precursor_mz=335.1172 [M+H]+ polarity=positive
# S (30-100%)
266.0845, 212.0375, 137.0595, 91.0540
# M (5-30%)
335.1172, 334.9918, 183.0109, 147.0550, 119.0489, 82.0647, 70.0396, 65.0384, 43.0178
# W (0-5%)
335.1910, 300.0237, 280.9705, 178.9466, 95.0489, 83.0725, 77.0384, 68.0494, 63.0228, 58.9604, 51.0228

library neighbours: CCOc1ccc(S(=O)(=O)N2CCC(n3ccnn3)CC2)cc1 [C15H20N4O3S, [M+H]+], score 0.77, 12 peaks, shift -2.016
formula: C15H18N4O3S
precursor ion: C15H19N4O3S+
smiles: CC(=O)c1cccc(S(=O)(=O)N2CCC(n3nccn3)CC2)c1
instrument: Orbitrap ID-X, MSn scans merged into one pseudo-MS2
collision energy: merged NCE 20/30/40/60
